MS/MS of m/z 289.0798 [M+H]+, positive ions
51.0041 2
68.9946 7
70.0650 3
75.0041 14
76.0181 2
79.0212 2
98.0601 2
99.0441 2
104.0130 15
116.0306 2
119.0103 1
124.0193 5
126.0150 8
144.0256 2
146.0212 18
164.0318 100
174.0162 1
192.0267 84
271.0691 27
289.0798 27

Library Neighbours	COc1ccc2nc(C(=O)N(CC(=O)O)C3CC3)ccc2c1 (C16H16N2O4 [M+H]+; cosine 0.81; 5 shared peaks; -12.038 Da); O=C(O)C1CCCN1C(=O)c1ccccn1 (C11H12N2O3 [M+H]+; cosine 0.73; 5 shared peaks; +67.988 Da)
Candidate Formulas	C12H11F3N2O3 (+1.2 ppm), C11H22Cl2O2S (+2.7 ppm), C10H22ClO3PS (+3.3 ppm), C10H16N4O2S2 (+3.7 ppm), C7H12ClF3N6O (+4.2 ppm); 26 CHNOPSFCl formulas within 5 ppm
Formula	C12H11F3N2O3
Precursor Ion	C12H12F3N2O3+
Smiles	O=C(O)C1CCN(C(=O)c2ccc(C(F)(F)F)cn2)C1
Instrument	Orbitrap ID-X, MSn scans merged into one pseudo-MS2
Collision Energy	NCE 20/30/40/60 merged
